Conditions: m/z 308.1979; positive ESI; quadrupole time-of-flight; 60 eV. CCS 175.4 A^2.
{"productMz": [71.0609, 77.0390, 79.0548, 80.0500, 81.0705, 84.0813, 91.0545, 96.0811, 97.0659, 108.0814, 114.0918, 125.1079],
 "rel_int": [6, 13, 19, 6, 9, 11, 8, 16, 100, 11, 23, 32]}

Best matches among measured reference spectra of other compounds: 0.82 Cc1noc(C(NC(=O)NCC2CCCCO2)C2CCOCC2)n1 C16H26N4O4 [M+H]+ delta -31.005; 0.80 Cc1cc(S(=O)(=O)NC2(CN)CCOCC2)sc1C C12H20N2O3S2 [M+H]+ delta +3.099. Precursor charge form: [M+H]+. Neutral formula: C16H25N3O3. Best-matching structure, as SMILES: CC(=O)NC(c1nc(C2CCCCC2)no1)C1CCOCC1. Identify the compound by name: N-[(3-cyclohexyl-1,2,4-oxadiazol-5-yl)(oxan-4-yl)methyl]acetamide.
